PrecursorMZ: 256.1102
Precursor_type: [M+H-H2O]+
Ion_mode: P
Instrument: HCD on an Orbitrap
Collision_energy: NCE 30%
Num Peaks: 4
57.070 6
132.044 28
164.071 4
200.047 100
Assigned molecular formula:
C13H20ClNO3
Putative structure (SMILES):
COc1c(O)ccc(C(O)CNC(C)(C)C)c1Cl
